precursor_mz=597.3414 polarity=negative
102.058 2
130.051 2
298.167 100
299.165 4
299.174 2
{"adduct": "[2M-H]-", "neutral_mass": "299.1733", "formula": "C15H25NO5", "precursor_ion": "C30H49N2O10-", "fragments": "298.167 C15H24NO5-", "groups": "carboxylic acid, amide, morpholine", "smiles": "CCC(OC1CCCCC1)C(=O)N1CCOC(C(=O)O)C1", "instrument": "Bruker timsTOF Pro 2", "collision_energy": "20/40/60 eV combined", "ccs": "240.6"}
